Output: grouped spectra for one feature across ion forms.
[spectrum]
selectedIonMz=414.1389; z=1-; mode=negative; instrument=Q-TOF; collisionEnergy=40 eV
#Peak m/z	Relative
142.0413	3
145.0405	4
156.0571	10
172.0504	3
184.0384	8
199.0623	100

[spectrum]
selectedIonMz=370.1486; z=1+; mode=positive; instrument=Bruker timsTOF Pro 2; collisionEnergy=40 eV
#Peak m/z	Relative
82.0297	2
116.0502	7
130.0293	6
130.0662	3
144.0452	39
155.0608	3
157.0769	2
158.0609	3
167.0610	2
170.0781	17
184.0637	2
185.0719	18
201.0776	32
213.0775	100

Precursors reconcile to 369.1407 from 414.1389 as [M+HCOO]-; 369.1413 from 370.1486 as [M+H]+.
1. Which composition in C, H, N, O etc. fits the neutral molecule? C19H17F2N5O
2. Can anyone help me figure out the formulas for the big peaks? from the [M+HCOO]- precursor, 199.0623 C10H7N4O-
3. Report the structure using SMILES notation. Cn1c(=O)c2ccccc2n2c(CNc3cccc(C(C)(F)F)c3)nnc12
4. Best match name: 1-({[3-(1,1-difluoroethyl)phenyl]amino}methyl)-4-methyl-4H,5H-[1,2,4]triazolo[4,3-a]quinazolin-5-one
